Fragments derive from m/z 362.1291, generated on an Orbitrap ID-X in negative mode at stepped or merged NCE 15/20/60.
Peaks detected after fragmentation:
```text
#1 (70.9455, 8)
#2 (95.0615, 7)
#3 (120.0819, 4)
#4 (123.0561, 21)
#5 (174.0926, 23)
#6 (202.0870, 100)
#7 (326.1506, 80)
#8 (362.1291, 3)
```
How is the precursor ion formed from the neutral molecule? [M+Cl]-. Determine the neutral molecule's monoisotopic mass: 327.1583. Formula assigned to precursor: C18H21ClN3O3-. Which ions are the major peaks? 326.1506 C18H20N3O3-; 202.0870 C12H12NO2-; 174.0926 C11H12NO-; 123.0561 C6H7N2O-; 95.0615 C5H7N2-. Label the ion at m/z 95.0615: C5H7N2-. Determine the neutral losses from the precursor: ClH (hydrogen chloride) to 326.1506. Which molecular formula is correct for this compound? C18H21N3O3. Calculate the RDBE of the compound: 10. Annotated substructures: amide; benzene ring; furan. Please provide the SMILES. CC(=NNC(=O)CCC(=O)Nc1ccc(C)c(C)c1)c1ccco1.
